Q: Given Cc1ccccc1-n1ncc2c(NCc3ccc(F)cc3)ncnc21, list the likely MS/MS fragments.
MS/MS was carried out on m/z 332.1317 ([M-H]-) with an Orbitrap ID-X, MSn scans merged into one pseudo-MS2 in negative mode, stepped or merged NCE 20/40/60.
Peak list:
strong (>30%): 208.0624 222.0781 332.1315
medium (5-30%): 64.0065 65.0143 90.0096 155.0612 181.0518 195.0674
weak (<5%): 41.0143 106.0279 131.0237 131.0609 132.0308 154.0535 168.0566 207.0672 209.0828
